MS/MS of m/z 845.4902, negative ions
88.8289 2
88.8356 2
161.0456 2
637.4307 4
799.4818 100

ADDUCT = [M+HCOO]-
NEUTRAL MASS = 800.4922
FORMULA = C42H72O14
FRAGMENTS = 799.4818 C42H71O14-, 637.4307 C36H61O9-
INSTRUMENT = Orbitrap ID-X
COLLISION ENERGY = NCE 20%
